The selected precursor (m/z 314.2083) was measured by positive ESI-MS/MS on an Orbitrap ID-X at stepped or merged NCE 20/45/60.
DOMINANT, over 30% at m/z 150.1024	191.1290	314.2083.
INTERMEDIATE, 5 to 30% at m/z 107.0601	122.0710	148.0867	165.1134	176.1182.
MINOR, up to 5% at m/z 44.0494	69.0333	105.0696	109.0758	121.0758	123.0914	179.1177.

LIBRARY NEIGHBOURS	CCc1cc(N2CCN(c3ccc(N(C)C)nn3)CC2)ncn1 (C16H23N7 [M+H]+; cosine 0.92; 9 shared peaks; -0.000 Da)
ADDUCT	[M+H]+
FORMULA	C16H23N7
SMILES	Cc1cc(N2CCN(c3ccc(N(C)C)nn3)CC2)nc(C)n1
